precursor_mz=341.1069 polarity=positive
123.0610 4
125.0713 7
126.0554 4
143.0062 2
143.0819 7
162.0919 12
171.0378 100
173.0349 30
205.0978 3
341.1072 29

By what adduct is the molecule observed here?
[M+H]+
Identify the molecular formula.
C16H18ClFN2O3
For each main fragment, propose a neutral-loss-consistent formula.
171.0378 C9H9ClF+; 162.0919 C10H12NO+; 143.0819 C6H11N2O2+; 126.0554 C6H8NO2+; 125.0713 C6H9N2O+; 123.0610 C8H8F+
Does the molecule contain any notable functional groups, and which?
amide, imide, benzene ring, aryl fluoride, aryl chloride
Compound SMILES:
CC(C)(C(=O)NCCN1C(=O)CCC1=O)c1ccc(Cl)cc1F
Chemical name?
2-(4-chloro-2-fluorophenyl)-N-[2-(2,5-dioxopyrrolidin-1-yl)ethyl]-2-methylpropanamide
Instrument:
Bruker timsTOF Pro 2
Which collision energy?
20 eV
CCS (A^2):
178.0
